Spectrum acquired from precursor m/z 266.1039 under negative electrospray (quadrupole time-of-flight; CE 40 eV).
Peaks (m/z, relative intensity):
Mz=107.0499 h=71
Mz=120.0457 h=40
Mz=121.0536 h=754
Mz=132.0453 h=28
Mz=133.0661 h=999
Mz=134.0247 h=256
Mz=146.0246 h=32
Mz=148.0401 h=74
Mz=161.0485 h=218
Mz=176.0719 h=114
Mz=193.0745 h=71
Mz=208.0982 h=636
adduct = [M-H]-
formula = C13H17NO5
groups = carboxylic acid; amide; methoxy; benzene ring
smiles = COC(C)C(=O)Nc1ccc(OCC(=O)O)cc1C
